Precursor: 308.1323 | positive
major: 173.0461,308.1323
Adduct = [M+H]+
Candidate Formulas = C13H22FNO4S (-1.1 ppm), C14H15F2N5O (+1.8 ppm), C10H20F3NO6 (+2.4 ppm), C16H21NO3S (+2.6 ppm), C12H20F2N3O2P (-3.6 ppm); 11 CHNOPSFCl formulas within 5 ppm
Formula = C14H15F2N5O
Smiles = O=C(NC1CCC(F)(F)CC1)c1cccnc1-n1cncn1
Instrument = Orbitrap ID-X
Collision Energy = NCE 20%
